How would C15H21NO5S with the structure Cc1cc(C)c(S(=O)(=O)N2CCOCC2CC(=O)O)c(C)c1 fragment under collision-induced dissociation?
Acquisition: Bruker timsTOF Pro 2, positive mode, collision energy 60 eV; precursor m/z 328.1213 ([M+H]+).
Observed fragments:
77.0390 22 C6H5+
79.0545 9
86.0607 24 C4H8NO+
91.0549 100
93.0711 7
102.0467 2 C8H6+
103.0549 24 C8H7+
104.0626 29 C8H8+
115.0548 11
117.0712 25 C9H9+
119.0861 81 C9H11+
